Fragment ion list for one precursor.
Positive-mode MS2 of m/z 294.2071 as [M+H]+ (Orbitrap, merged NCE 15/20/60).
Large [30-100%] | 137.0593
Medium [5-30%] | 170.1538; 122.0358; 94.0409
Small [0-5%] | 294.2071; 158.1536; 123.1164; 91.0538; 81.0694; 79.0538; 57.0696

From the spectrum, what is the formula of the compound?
C17H27NO3
Compound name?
Nordihydrocapsaicin
Canonical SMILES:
COc1cc(CNC(=O)CCCCCC(C)C)ccc1O
Genus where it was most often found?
Capsicum
